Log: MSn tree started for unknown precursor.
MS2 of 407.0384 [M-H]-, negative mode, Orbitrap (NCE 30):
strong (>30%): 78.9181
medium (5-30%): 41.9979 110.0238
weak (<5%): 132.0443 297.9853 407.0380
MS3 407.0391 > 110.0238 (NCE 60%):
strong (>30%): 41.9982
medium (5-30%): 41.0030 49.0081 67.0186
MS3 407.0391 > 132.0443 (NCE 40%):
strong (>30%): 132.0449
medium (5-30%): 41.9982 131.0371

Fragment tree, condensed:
C21H16BrN2O2- -(C16H12BrN)-> C5H4NO2-
Which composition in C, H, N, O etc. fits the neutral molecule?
C21H17BrN2O2
Structure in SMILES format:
c12ccccc1c(C(CNC(=O)c1ccco1)c1ccc(Br)cc1)c[nH]2
What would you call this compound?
N-[2-(4-bromophenyl)-2-(1H-indol-3-yl)ethyl]furan-2-carboxamide
